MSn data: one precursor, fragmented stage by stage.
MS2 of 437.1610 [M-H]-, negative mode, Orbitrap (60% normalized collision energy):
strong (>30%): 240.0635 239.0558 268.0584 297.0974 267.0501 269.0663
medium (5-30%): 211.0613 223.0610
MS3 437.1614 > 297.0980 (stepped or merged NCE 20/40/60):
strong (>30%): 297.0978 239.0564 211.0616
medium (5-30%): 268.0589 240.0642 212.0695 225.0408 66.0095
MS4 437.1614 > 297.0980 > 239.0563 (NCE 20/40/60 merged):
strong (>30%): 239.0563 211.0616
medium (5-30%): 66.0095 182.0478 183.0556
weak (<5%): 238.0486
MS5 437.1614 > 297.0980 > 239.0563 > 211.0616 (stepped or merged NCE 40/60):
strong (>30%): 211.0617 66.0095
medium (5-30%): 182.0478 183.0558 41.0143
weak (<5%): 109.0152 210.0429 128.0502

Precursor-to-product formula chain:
C23H22FN4O4- -(C8H9FO)-> C15H13N4O3- -(C3H6O)-> C12H7N4O2- -(CO)-> C11H7N4O-
{"formula": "C23H23FN4O4", "smiles": "CCOc1cc(C2C(C(=O)OC)=C(C)Nc3ncnn32)ccc1OCc1ccccc1F"}
